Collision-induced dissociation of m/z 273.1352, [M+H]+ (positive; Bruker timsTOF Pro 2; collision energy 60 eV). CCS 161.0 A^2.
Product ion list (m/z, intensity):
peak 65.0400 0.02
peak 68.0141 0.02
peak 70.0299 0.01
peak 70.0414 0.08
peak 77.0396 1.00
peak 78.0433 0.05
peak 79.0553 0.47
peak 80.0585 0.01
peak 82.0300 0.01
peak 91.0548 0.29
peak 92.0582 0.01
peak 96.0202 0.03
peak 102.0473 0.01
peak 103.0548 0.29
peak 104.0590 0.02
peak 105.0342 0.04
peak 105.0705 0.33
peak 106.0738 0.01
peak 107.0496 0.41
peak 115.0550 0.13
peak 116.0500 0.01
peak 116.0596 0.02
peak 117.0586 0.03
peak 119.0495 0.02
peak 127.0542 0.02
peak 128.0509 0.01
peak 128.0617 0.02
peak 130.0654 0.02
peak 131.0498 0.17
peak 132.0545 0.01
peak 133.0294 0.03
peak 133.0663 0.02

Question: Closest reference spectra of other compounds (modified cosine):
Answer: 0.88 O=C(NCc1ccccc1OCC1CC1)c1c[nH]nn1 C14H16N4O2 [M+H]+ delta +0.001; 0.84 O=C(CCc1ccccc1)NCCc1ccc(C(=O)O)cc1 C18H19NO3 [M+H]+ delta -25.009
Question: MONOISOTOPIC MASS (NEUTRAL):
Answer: 272.1273
Question: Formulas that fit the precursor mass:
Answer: C11H17FN4O3 (-2.0 ppm), C14H16N4O2 (+2.2 ppm), C12H21N2O3P (-3.9 ppm); 19 CHNOPSFCl formulas within 10 ppm
Question: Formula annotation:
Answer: C14H16N4O2
Question: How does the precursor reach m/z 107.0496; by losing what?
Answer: C7H10N4O
Question: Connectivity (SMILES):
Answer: CCn1nncc1C(=O)NCC1Cc2ccccc2O1
